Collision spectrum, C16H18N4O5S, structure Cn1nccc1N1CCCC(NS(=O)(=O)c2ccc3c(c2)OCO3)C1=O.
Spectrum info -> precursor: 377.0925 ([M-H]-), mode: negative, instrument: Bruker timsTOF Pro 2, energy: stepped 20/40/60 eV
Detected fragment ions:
Strong (> 30 %): [121.030	184.992	200.003	377.093]
Medium (5–30 %): [91.020	96.057	349.098]
Weak (≤ 5 %): [93.035	172.007]
